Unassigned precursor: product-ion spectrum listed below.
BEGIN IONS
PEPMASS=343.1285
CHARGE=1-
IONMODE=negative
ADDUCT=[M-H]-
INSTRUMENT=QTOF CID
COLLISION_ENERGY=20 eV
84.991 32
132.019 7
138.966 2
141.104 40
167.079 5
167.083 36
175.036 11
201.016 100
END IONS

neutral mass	344.1348
precursor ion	C16H18F3N2O3-
fragments	167.083 C8H11N2O2-, 141.104 C7H13N2O-, 132.019 C6H3F3-, 84.991 CF3O-
formula	C16H19F3N2O3
rdbe	7
groups	amide, benzene ring, trifluoromethyl
name	N-(carbamoylmethyl)-N-cyclopentyl-2-[4-(trifluoromethoxy)phenyl]acetamide
smiles	O=C(Cc1ccc(OC(F)(F)F)cc1)N(CC(N)=O)C1CCCC1
